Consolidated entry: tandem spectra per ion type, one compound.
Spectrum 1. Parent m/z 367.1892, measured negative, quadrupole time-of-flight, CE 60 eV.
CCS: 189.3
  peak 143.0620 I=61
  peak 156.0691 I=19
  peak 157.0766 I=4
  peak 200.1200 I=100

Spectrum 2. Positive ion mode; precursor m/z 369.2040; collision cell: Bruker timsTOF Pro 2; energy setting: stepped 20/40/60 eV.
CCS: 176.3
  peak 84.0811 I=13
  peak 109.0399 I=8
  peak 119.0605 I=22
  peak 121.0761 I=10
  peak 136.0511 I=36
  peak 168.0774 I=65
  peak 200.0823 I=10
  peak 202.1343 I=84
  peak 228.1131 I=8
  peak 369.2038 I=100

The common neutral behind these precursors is 368.1965 from 367.1892 as [M-H]-; 368.1967 from 369.2040 as [M+H]+.
formula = C19H24N6O2
fragments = from the [M+H]+ precursor, 202.1343 C12H16N3+, 168.0774 C7H10N3O2+, 136.0511 C6H6N3O+, 119.0605 C7H7N2+, 84.0811 C5H10N+
smiles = COCCn1cc(NC(=O)N2CCC(c3c[nH]c4ncccc34)CC2)cn1
